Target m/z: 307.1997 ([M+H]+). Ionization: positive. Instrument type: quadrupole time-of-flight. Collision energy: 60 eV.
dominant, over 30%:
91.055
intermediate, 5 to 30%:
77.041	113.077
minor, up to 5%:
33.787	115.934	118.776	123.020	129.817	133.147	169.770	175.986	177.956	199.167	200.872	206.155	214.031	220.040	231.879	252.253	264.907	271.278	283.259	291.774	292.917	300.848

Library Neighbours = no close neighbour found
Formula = C15H25F3N2O
Fragments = 113.077 C7H10F+, 91.055 C7H7+
Smiles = C12CC(C(=O)NCC(CC)(CC)C(F)(F)F)CC1CC2N
Name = 6-amino-N-[2-ethyl-2-(trifluoromethyl)butyl]bicyclo[3.2.0]heptane-3-carboxamide
